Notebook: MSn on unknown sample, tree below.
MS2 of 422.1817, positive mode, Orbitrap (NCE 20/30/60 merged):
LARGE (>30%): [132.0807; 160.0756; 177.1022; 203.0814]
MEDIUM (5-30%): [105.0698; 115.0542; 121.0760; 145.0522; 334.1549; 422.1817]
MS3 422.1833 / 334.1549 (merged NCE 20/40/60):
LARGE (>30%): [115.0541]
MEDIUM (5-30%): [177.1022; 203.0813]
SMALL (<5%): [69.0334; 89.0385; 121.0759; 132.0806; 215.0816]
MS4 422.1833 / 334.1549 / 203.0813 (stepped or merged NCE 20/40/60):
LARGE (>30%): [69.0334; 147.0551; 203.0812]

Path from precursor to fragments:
C22H24N5O4+, minus C2H4N2O2 gives C20H20N3O2+, minus C9H9N gives C11H11N2O2+
{"adduct": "[M+H]+", "formula": "C22H23N5O4", "smiles": "CC1(c2ccc(CNC(=O)Nc3ccc(N4CCCC4=O)cc3)cc2)NC(=O)NC1=O"}
